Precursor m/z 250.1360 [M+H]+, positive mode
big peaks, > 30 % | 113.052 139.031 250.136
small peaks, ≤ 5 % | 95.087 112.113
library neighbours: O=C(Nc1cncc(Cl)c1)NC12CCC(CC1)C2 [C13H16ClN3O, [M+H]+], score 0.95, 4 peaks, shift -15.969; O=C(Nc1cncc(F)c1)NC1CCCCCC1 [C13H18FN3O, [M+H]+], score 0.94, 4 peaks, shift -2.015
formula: C13H16FN3O
smiles: c1(F)cncc(NC(=O)N2CCC23CCCC3)c1
instrument: Bruker timsTOF Pro 2
collision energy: 20 eV
